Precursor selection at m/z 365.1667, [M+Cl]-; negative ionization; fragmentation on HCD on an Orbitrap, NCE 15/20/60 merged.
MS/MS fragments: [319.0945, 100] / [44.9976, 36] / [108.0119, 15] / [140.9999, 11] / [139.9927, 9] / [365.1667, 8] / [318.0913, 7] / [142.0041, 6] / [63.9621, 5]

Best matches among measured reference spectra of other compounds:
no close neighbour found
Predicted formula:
C16H30N2O3S
Fragmentation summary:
108.0119 C2H6NO2S-, 63.9621 O2S-
What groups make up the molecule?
amide; sulfonamide; piperidine
Canonical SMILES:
CCCS(=O)(=O)N1CCC(C(=O)NC2CCCCC2C)CC1
